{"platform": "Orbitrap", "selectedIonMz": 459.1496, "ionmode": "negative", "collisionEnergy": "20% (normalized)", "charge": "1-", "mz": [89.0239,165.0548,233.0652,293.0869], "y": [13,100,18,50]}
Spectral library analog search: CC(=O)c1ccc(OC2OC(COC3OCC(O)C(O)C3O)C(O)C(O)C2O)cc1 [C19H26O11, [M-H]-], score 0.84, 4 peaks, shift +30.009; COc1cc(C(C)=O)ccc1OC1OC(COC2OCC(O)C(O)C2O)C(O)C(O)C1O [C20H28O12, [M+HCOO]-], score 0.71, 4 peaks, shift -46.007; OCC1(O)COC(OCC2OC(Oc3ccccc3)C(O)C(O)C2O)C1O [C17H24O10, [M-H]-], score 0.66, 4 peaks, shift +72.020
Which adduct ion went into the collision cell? [M-H]-
Which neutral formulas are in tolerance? C28H20F4N2 (+1.3 ppm), C25H22ClFN6 (-2.1 ppm), C20H28O12 (-2.6 ppm); 138 CHNOPSFCl formulas within 5 ppm
What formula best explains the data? C20H28O12
Formula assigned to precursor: C20H27O12-
Functional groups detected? ketone; alcohol; methoxy; glycoside; benzene ring
Suggested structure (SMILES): O(C)c1ccc(C(C)=O)c(OC2OC(COC3OCC(O)(CO)C3O)C(O)C(O)C2O)c1
Which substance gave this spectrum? Apiopaeonoside
